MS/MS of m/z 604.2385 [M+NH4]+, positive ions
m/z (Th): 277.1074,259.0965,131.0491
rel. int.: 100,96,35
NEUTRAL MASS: 586.2050
FORMULA: C30H34O12
CLASS: Phenylpropanoids and polyketides > Cinnamic acids and derivatives > Cinnamic acid esters
SMILES: CC1OC(OCC2OC(OC(=O)C=Cc3ccccc3)C(O)C(O)C2O)C(OC(=O)C=Cc2ccccc2)C(O)C1O
INSTRUMENT: Orbitrap ID-X
COLLISION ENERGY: 20% (normalized)
